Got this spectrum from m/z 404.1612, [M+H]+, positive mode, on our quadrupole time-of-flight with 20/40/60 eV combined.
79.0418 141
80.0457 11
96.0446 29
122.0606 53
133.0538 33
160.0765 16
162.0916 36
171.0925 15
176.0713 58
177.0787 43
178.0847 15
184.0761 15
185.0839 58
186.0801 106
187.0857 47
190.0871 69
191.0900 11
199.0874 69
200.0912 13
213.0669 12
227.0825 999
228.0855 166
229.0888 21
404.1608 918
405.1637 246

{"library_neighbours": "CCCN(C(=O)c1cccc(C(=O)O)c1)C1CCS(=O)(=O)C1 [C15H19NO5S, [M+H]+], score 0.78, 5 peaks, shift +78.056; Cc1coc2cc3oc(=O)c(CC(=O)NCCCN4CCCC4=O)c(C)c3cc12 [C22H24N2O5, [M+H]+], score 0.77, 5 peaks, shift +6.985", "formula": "C23H21N3O4", "fragments": "227.0825 C13H11N2O2+, 199.0874 C12H11N2O+, 190.0871 C11H12NO2+, 186.0801 C11H10N2O+, 79.0418 C5H5N+", "smiles": "O=C(COc1ccc(N2CCCC2=O)cc1)Nc1ccc(Oc2ccncc2)cc1"}
